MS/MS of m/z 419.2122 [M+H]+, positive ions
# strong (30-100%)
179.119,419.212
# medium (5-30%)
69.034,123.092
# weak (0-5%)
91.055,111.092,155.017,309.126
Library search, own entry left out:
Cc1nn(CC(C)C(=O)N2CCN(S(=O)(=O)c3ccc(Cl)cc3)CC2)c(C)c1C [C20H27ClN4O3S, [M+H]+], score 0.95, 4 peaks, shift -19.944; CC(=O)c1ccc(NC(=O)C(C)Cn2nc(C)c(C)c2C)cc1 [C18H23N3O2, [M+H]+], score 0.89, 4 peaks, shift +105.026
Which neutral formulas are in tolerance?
C22H36Cl2O3 (+1.8 ppm), C21H30N4O3S (+2.5 ppm), C17H34F3N2O2PS (+4.4 ppm), C24H32FO3P (-5.7 ppm); 117 CHNOPSFCl formulas within 10 ppm
Which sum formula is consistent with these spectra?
C21H30N4O3S
Fragment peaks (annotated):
179.119 C10H15N2O+, 123.092 C7H11N2+, 91.055 C7H7+, 69.034 C4H5O+
What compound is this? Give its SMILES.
Cc1ccc(S(=O)(=O)N2CCN(C(=O)C(C)Cn3nc(C)c(C)c3C)CC2)cc1
Instrument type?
Bruker timsTOF Pro 2
CE:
20/40/60 eV combined
CCS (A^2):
194.0
